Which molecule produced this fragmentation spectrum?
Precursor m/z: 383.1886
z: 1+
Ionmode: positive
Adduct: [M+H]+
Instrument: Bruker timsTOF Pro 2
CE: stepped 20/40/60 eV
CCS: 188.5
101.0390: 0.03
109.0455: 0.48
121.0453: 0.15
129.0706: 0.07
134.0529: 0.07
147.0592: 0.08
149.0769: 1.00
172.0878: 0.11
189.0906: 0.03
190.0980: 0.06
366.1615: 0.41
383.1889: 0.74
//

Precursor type [M+H]+; M(neutral) = 383.1886 - 1.0073 = 382.1813 Da.
76 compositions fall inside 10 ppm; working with C21H23FN4O2 (+2.1 ppm; RDBE 12).
Fragment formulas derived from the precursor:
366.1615 C21H21FN3O2+, loss of ammonia (H3N)
149.0769 C10H10F+, loss of C11H14N4O2
147.0592 C10H8F+, loss of C11H16N4O2
121.0453 C8H6F+, loss of C13H18N4O2
109.0455 C7H6F+, loss of C14H18N4O2; fluorobenzyl
Parts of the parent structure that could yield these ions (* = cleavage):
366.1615 *C(=O)c1cccnc1N1CCN(C(=O)C2(c3cccc(F)c3)CCC2)CC1
149.0769 *C1(c2cccc(F)c2)CCC1
147.0592 *C1(c2cccc(F)c2)CCC1
The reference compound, C1CN(C(=O)C2(c3cccc(F)c3)CCC2)CCN1c1ncccc1C(N)=O, has the formula C21H23FN4O2.
